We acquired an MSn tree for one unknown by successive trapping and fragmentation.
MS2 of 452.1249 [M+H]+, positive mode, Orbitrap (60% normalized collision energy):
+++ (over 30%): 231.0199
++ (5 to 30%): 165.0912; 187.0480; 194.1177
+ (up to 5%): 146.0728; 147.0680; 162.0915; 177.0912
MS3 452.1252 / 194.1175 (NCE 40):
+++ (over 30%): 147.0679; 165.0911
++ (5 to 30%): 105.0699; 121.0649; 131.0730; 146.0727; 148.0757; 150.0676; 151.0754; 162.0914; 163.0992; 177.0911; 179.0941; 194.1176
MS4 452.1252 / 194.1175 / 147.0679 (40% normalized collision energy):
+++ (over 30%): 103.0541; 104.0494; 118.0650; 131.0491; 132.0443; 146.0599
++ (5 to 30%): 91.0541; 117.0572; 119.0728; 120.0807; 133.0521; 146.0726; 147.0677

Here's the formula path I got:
C21H21F3N3O3S+, minus C10H5F3N2OS gives C11H16NO2+, minus C2H7O gives C9H9NO+
{"formula": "C21H20F3N3O3S", "smiles": "COc1cc2c(cc1OC)CN(C(=O)CSc1nc(C)cc(C(F)(F)F)c1C#N)CC2"}
